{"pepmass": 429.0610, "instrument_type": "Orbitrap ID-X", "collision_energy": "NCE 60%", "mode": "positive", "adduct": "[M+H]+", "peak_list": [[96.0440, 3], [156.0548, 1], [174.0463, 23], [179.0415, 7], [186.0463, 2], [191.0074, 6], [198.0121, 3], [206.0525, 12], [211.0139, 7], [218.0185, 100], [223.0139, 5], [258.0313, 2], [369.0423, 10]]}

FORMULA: C18H10F6N4S
SMILES: FC(F)(F)c1ccc(Nc2nc(-c3c(C(F)(F)F)nc4ccccn34)cs2)cc1
NAME: Antitumor Compound 1
